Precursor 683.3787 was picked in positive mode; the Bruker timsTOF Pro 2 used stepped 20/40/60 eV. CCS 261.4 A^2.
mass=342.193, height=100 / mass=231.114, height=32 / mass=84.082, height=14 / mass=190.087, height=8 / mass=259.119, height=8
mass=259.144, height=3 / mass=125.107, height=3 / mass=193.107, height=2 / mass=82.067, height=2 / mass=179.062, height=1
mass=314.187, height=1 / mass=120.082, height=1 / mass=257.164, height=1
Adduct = [2M+H]+
Neutral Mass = 341.1852
Formula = C18H23N5O2
Fragments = 342.193 C18H24N5O2+, 259.119 C13H15N4O2+, 84.082 C5H10N+
Diagnostic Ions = 84.082 = tetrahydropyridinium (piperidine type)
Groups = amide, secondary amine, benzene ring, piperidine
Smiles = n1(C2CCNCC2)nnc(C(=O)N2CCOc3cc(C)ccc32)c1C
